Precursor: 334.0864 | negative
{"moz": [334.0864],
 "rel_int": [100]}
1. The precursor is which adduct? [M-H]-
2. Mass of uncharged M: 335.0938
3. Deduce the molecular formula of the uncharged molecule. C18H14ClN5
4. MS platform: Orbitrap ID-X
5. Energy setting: NCE 20%
